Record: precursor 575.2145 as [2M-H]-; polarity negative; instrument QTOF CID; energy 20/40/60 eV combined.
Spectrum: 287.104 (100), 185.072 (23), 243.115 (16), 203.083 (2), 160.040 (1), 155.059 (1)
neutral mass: 288.1110
formula: C15H16N2O4
name: 2-[4-(1H-indole-4-carbonyl)morpholin-3-yl]acetic acid
smiles: O=C(O)CC1COCCN1C(=O)c1cccc2[nH]ccc12
